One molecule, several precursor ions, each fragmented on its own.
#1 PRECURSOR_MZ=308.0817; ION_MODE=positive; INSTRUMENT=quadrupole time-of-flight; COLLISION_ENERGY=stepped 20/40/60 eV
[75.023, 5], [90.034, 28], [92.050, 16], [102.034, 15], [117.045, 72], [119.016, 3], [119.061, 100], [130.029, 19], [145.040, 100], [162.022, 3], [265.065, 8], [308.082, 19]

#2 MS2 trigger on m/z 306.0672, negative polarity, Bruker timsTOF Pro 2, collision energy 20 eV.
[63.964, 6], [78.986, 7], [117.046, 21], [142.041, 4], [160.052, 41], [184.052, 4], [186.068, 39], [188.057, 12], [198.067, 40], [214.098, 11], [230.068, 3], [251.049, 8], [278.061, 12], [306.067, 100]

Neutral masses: 307.0744 from 308.0817 as [M+H]+; 307.0745 from 306.0672 as [M-H]-.
formula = C12H13N5O3S
fragments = from the [M+H]+ precursor, 130.029 C8H4NO+, 102.034 C7H4N+, 92.050 C6H6N+, 90.034 C6H4N+, 75.023 C6H3+
smiles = O=S1(=O)CCC(NC(=O)c2cccc(-n3cnnn3)c2)C1
